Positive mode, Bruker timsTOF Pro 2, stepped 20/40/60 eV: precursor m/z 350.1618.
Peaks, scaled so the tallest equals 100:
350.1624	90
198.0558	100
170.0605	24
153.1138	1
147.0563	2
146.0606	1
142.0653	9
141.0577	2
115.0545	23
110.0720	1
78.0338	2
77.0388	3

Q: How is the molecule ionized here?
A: [M+H]+
Q: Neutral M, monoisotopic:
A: 349.1539
Q: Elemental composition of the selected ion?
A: C19H20N5O2+
Q: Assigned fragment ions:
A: 198.0558 C12H8NO2+; 170.0605 C11H8NO+; 142.0653 C10H8N+
Q: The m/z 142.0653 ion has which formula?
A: C10H8N+
Q: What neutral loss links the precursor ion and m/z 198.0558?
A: C7H12N4
Q: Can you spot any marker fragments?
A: 77.0388 = phenyl
Q: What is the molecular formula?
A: C19H19N5O2
Q: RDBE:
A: 13
Q: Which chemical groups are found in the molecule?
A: amide, benzene ring, pyridine
Q: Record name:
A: 3-{3-ethyl-5H,6H,7H,8H-[1,2,4]triazolo[4,3-a]pyrazine-7-carbonyl}-2-phenoxypyridine
Q: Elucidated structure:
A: CCc1nnc2n1CCN(C(=O)c1cccnc1Oc1ccccc1)C2
